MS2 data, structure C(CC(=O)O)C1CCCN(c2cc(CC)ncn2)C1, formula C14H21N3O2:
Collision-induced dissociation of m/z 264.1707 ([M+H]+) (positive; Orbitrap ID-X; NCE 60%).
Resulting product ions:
msms = {81.070: (20, "C6H9+"), 108.068: (25, "C6H8N2+"), 109.076: (19, "C6H9N2+"), 124.087: (52, "C6H10N3+"), 136.087: (100, "C7H10N3+"), 137.094: (29, "C7H11N3+"), 150.102: (34, "C8H12N3+"), 162.102: (19, "C9H12N3+"), 176.118: (31, "C10H14N3+"), 190.134: (28, "C11H16N3+"), 202.134: (32, "C12H16N3+"), 264.171: (51, "C14H22N3O2+")}
